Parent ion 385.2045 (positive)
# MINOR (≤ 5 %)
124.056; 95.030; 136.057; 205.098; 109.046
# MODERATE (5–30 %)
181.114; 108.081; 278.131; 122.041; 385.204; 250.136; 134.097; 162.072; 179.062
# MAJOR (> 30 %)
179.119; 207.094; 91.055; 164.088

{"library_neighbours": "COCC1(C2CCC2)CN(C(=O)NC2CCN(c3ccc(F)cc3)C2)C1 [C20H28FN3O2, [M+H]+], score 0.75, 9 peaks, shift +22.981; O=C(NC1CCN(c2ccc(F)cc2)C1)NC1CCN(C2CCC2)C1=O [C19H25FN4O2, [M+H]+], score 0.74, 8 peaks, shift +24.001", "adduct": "[M+H]+", "candidate_formulas": "C19H30FN2O3P (-1.5 ppm), C21H25FN4O2 (+2.8 ppm), C13H26F6N4O2 (+3.2 ppm), C11H29FN10S2 (-7.8 ppm); 67 CHNOPSFCl formulas within 10 ppm", "formula": "C21H25FN4O2", "fragments": "207.094 C11H12FN2O+, 164.088 C10H11FN+, 91.055 C7H7+", "smiles": "CC(NC(=O)NC1CCN(c2ccccc2F)C1)C(=O)NCc1ccccc1", "instrument": "Bruker timsTOF Pro 2", "collision_energy": "20/40/60 eV combined"}
